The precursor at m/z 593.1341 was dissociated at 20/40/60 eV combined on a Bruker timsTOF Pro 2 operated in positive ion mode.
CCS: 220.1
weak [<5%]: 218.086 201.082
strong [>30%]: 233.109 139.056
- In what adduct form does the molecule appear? [2M+H]+
- Neutral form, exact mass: 296.0631
- MolecularFormula: C13H13FN2O3S
- Name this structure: 2-[(3-fluoro-4-methoxyphenyl)methanesulfonyl]-5-methylpyrimidine
- Elucidated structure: c1cc(CS(=O)(=O)c2ncc(C)cn2)cc(F)c1OC
